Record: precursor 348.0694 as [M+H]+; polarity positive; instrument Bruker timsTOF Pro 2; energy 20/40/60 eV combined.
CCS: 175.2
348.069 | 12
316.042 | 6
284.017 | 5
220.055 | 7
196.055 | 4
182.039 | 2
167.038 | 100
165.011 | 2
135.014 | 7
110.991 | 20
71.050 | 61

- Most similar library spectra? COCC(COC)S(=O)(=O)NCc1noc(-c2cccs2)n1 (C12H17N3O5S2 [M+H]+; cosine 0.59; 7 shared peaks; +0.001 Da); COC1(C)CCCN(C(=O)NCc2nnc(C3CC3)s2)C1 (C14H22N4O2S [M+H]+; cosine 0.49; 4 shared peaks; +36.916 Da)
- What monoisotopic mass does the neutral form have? 347.0610
- Formulas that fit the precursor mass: C11H17Cl2F2N3O3 (+1.8 ppm), C12H17N3O5S2 (+3.3 ppm), C7H10ClF4N9O (-3.4 ppm), C15H17ClF2NO2P (-9.3 ppm), C17H9N5O4 (-9.6 ppm); 102 CHNOPSFCl formulas within 10 ppm
- Write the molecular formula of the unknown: C12H17N3O5S2
- Which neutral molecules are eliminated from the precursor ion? CH4O (methanol) to 316.042
- What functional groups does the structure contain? methoxy; sulfonamide; thiophene
- Give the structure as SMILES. COCC(CS(=O)(=O)NCc1noc(-c2cccs2)n1)OC
